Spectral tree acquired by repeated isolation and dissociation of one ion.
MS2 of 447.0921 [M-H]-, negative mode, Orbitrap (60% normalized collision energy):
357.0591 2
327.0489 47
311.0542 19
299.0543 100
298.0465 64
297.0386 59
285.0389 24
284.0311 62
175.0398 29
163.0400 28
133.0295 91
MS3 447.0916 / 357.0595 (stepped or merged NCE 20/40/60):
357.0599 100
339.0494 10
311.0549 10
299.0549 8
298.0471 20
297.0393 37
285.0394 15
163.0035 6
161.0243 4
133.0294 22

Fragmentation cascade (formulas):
C21H19O11-, minus C3H6O3 gives C18H13O8-
{"formula": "C21H20O11", "np_class": "Shikimates and Phenylpropanoids; Flavonoids; Flavones", "name": "Orientin", "smiles": "O=c1cc(-c2ccc(O)c(O)c2)oc2c(C3OC(CO)C(O)C(O)C3O)c(O)cc(O)c12"}
